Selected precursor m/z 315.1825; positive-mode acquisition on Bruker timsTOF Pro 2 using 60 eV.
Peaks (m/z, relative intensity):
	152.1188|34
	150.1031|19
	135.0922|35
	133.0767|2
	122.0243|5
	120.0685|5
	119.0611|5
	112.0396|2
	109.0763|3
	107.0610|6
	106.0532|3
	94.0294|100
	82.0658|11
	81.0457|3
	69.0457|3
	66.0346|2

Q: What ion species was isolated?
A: [M+H]+
Q: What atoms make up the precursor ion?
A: C17H23N4O2+
Q: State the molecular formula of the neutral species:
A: C17H22N4O2
Q: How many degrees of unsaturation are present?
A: 9
Q: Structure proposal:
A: CC(C)Oc1cccc(C(=O)N2CCC(c3ncc[nH]3)CC2)n1
Q: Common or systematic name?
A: 2-[4-(1H-imidazol-2-yl)piperidine-1-carbonyl]-6-(propan-2-yloxy)pyridine
